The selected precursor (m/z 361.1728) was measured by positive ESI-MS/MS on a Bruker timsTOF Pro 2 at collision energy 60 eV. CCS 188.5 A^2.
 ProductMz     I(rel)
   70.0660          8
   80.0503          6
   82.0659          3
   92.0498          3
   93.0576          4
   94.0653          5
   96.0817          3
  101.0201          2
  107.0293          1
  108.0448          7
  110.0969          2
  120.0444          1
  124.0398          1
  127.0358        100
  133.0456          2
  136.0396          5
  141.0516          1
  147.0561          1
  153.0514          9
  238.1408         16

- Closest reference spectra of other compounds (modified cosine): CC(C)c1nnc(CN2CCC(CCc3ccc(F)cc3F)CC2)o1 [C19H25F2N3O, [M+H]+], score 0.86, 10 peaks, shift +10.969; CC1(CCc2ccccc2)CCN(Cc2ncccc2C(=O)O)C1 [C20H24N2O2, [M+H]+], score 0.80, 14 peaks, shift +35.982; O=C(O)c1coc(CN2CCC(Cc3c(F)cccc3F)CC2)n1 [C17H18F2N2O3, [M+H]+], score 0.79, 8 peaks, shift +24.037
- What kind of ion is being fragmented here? [M+H]+
- What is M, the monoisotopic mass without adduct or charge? 360.1649
- Formulas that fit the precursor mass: C13H22F2N8S (-0.3 ppm), C20H22F2N2O2 (+1.6 ppm), C10H29ClN8S2 (+2.8 ppm); 71 CHNOPSFCl formulas within 10 ppm
- What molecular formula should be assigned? C20H22F2N2O2
- Please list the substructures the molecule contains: carboxylic acid; tertiary amine; benzene ring; pyridine; piperidine; aryl fluoride
- Can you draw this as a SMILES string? O=C(O)c1cccnc1CN1CCC(CCc2ccc(F)cc2F)CC1
